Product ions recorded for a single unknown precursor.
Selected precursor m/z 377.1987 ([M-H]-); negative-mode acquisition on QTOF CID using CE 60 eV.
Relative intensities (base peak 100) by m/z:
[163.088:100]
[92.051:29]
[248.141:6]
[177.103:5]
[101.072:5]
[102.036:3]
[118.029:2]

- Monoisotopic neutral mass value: 378.2056
- Ion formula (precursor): C22H25N4O2-
- Top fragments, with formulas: 248.141 C13H18N3O2-, 163.088 C9H11N2O-, 92.051 C6H6N-
- Label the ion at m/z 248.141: C13H18N3O2-
- What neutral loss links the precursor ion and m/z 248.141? C9H7N
- What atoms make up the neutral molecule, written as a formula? C22H26N4O2
- Rings/DBs: 12
- Which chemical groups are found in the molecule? amide, tertiary amine, benzene ring, indole
- Please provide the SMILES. CCNC(=O)c1cccc(NC(=O)CN(CC)Cc2ccc3[nH]ccc3c2)c1
- What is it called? N-ethyl-3-(2-{ethyl[(1H-indol-5-yl)methyl]amino}acetamido)benzamide
